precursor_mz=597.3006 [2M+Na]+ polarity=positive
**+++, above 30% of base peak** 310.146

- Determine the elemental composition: C14H25NO3S
- Annotate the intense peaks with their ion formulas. 310.146 C14H25NNaO3S+
- Degree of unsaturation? 3
- Which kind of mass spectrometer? Bruker timsTOF Pro 2
- Energy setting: stepped 20/40/60 eV
- CCS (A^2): 243.8
